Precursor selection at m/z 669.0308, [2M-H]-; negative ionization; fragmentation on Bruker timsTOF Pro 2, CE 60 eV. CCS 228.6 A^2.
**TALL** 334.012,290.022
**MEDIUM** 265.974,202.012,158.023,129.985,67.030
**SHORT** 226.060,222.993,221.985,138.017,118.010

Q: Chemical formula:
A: C11H8F3N3O4S
Q: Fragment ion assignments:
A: 202.012 C8H3F3NO2-, 67.030 C3H3N2-
Q: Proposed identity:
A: 3-(1H-pyrazole-4-sulfonamido)-5-(trifluoromethyl)benzoic acid
Q: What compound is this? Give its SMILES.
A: O=C(O)c1cc(NS(=O)(=O)c2cn[nH]c2)cc(C(F)(F)F)c1
